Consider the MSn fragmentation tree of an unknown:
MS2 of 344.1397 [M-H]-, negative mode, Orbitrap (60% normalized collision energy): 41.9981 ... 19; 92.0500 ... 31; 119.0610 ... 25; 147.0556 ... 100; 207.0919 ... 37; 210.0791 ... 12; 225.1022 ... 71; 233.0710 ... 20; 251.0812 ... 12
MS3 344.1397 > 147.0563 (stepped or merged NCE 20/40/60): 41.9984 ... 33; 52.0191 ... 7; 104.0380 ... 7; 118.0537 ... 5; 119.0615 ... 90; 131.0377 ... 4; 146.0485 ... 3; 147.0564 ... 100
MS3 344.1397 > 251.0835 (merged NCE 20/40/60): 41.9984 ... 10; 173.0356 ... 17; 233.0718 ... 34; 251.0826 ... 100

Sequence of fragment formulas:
C21H18N3O2- -(C13H11NO)-> C8H7N2O-
C21H18N3O2- -(C6H7N)-> C15H11N2O2-
1. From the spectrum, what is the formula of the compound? C21H19N3O2
2. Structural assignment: c1cccc(NC(=O)Nc2ccc(NC(=O)c3ccccc3)c(C)c2)c1
